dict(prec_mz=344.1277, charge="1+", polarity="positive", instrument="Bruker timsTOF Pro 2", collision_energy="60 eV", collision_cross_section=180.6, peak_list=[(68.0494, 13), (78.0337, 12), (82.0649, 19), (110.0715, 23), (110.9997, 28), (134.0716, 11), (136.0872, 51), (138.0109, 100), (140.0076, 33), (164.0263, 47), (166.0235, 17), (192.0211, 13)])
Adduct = [M+H]+
Formula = C17H18ClN5O
Smiles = Cc1nc2n(n1)CC(NCc1cc(-c3ccc(Cl)cc3)no1)CC2
